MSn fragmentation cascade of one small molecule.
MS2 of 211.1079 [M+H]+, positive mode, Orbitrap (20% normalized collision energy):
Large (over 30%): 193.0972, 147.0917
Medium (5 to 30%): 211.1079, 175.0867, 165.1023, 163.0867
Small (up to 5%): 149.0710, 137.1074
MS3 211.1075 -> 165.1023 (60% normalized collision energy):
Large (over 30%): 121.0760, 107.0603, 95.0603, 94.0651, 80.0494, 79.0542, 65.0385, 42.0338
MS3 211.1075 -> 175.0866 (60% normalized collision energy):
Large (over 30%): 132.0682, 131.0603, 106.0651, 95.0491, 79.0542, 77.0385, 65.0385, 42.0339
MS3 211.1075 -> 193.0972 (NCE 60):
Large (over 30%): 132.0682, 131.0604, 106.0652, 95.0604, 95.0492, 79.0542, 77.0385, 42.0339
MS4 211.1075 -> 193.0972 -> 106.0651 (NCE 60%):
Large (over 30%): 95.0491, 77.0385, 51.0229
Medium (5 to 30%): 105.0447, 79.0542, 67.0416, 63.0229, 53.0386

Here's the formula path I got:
C10H15N2O3+ -(CH2O2)-> C9H13N2O+
C10H15N2O3+ -(H4O2)-> C10H11N2O+
C10H15N2O3+ -(H2O)-> C10H13N2O2+ -(C3H5NO2)-> C7H8N+
formula	C10H14N2O3
smiles	Cn1cc(C(=O)O)c(C2CCOCC2)n1
